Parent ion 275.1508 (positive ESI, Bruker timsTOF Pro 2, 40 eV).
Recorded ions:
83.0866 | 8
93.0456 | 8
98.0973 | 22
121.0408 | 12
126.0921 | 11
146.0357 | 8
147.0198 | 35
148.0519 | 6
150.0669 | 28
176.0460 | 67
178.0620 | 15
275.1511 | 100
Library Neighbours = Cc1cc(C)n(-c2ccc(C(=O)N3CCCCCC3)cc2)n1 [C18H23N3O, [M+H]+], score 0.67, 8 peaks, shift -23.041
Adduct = [M+H]+
Neutral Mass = 274.1430
Candidate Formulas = C14H18N4O2 (+2.0 ppm), C12H23N2O3P (-4.0 ppm), C11H22ClF3N2 (+4.2 ppm); 12 CHNOPSFCl formulas within 10 ppm
Formula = C14H18N4O2
Smiles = COc1ccc2ncc(C(=O)N3CCCCCC3)n2n1
